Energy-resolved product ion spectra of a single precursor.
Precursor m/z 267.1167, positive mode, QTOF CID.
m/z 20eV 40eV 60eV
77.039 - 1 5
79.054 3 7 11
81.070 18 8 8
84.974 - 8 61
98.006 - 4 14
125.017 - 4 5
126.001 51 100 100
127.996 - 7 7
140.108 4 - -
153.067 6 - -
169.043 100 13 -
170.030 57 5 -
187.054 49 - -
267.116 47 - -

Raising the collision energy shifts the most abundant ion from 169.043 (C7H9N2OS+) to 126.001 (C5H4NOS+).
adduct	[M+H]+
formula	C13H18N2O2S
smiles	Cc1nscc1C(=O)N1CCOCC12CCCC2
